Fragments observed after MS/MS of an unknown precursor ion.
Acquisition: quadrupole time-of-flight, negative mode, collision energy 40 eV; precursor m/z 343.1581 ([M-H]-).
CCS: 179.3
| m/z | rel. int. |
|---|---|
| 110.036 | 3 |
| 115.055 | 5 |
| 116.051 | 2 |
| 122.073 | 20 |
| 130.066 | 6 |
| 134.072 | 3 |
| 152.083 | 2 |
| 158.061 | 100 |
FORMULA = C18H21FN4O2
SMILES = Cc1nnc(C2OCCC2CNC(=O)C2(c3ccccc3F)CC2)[nH]1
NAME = 1-(2-fluorophenyl)-N-{[(2S,3S)-2-(5-methyl-4H-1,2,4-triazol-3-yl)oxolan-3-yl]methyl}cyclopropane-1-carboxamide
